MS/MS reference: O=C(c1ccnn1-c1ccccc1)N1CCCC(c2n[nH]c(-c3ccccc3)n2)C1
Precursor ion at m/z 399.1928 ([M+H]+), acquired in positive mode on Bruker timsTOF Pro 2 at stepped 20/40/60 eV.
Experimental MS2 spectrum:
89.038:4 116.050:14 144.045:5 145.041:4 171.056:100 212.119:7 255.125:18 399.194:70
Ion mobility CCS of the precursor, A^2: 189.6
